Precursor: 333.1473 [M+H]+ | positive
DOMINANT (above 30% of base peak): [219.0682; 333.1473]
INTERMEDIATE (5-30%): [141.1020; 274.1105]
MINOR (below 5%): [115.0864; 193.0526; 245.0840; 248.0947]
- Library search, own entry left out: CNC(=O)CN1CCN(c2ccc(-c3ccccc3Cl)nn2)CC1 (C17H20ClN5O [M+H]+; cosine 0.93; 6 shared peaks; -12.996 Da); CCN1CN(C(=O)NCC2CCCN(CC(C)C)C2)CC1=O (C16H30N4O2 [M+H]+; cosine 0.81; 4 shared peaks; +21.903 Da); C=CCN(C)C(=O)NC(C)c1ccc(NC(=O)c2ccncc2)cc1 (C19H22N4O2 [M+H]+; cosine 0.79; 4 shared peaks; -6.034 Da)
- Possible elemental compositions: C15H17FN6O2 (+1.0 ppm), C17H21ClN4O (-1.1 ppm), C20H19F3O (+3.7 ppm), C13H27F2O3PS (+4.1 ppm); 30 CHNOPSFCl formulas within 5 ppm
- Assigned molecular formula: C17H21ClN4O
- What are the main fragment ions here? 274.1105 C15H17ClN3+; 248.0947 C13H15ClN3+; 219.0682 C12H12ClN2+; 141.1020 C7H13N2O+; 115.0864 C5H11N2O+
- Degree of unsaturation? 9
- Which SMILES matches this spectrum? c1cc2ccc(Cl)c(C)c2nc1N1CCN(CC(=O)NC)CC1
- Instrument: Orbitrap ID-X
- Collision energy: NCE 20%
